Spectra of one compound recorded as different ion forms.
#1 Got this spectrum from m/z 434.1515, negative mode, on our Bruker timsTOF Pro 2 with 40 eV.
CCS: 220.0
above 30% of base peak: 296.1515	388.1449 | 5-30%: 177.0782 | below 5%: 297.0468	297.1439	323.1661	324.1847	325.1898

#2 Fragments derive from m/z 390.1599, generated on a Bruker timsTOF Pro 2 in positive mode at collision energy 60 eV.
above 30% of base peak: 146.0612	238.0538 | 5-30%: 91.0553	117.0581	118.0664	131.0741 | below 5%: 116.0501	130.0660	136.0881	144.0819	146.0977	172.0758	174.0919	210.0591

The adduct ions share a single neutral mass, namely 389.1533 from 434.1515 as [M+HCOO]-, 389.1526 from 390.1599 as [M+H]+.
1. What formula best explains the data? C18H23N5O3S
2. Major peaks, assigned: from the [M+HCOO]- precursor, 388.1449 C18H22N5O3S-; 324.1847 C18H22N5O-; 296.1515 C16H18N5O-; 177.0782 C8H9N4O-
3. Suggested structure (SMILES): Cc1cc(N2CCCS2(=O)=O)ccc1C(=O)NCc1nnc2n1CCCC2
